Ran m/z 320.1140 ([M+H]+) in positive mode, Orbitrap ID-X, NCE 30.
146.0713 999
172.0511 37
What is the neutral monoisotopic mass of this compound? 319.1069
What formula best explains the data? C17H13N5O2
How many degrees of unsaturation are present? 14
Inferred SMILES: Cc1nc2ccc(NC(=O)Nc3ccnc4cccnc34)cc2o1
